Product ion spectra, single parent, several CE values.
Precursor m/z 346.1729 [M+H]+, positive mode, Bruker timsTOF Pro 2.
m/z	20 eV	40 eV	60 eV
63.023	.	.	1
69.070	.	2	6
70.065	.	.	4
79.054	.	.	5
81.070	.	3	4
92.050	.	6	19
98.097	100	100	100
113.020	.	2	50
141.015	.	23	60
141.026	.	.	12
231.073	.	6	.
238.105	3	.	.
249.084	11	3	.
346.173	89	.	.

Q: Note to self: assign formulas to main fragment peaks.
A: 249.084 C13H11F2N2O+, 141.015 C7H3F2O+, 113.020 C6H3F2+, 98.097 C6H12N+, 92.050 C6H6N+
Q: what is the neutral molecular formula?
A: C19H21F2N3O
Q: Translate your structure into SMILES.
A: O=C(c1ccc(F)c(F)c1)N(Cc1ccccn1)C1CCCNCC1
